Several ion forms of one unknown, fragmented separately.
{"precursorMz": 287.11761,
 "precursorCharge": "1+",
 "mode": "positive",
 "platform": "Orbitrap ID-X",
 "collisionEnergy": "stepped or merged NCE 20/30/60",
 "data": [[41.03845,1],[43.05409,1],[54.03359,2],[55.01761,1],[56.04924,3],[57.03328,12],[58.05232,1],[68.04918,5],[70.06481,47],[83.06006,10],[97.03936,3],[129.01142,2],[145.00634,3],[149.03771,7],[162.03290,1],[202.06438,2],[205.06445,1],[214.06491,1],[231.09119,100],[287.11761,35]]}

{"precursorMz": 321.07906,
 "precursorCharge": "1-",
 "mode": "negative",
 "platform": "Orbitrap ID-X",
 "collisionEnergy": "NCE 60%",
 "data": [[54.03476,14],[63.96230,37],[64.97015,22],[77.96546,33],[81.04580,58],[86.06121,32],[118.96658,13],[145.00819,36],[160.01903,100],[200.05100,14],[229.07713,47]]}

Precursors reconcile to 286.1103 from 287.11761 as [M+H]+, 286.1097 from 321.07906 as [M+Cl]-.
Neutral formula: C11H18N4O3S
For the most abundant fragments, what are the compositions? from the [M+Cl]- precursor, 229.07713 C8H13N4O2S-, 160.01903 C4H6N3O2S-, 145.00819 C4H5N2O2S-, 81.04580 C4H5N2-, 63.96230 O2S-
Structure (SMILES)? CCC(=O)N1CCC(NS(=O)(=O)c2ccnn2C)C1
